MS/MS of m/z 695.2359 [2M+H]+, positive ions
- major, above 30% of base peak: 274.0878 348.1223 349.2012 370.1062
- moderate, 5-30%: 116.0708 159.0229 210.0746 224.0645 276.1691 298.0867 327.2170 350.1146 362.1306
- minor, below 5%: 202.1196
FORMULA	C13H21N3O6S
GROUPS	ester; sulfonamide; pyrazole
SMILES	CCOC(=O)C(C(=O)OCC)N(C)S(=O)(=O)c1cnn(C)c1C
INSTRUMENT	Bruker timsTOF Pro 2
COLLISION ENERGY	40 eV
CCS	252.7
